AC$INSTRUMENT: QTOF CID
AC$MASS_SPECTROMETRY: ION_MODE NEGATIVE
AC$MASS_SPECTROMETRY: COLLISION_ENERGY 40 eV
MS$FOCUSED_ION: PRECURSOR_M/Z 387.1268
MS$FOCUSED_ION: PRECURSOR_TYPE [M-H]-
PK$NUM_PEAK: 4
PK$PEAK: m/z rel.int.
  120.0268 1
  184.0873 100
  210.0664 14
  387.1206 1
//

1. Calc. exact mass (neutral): 388.1336
2. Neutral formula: C22H17FN4O2
3. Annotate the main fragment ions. 210.0664 C12H8N3O-, 184.0873 C11H10N3-
4. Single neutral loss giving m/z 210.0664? C10H8FNO
5. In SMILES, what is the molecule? O=C(Cc1coc(-c2ccc(F)cc2)n1)Nc1ccccc1Nc1ccncc1
